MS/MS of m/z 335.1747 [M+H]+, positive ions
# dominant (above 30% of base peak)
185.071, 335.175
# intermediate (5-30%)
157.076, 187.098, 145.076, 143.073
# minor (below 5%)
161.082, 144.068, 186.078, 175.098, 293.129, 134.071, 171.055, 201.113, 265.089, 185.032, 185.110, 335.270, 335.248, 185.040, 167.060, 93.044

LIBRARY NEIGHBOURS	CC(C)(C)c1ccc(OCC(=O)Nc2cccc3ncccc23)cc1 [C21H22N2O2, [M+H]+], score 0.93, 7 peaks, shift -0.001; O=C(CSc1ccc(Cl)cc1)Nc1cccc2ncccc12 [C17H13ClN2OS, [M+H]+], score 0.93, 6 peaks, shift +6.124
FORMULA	C21H22N2O2
SMILES	Cc1ccc(C(C)C)c(OCC(=O)Nc2cccc3ncccc23)c1
INSTRUMENT	Orbitrap ID-X
COLLISION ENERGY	stepped or merged NCE 20/30/45/60
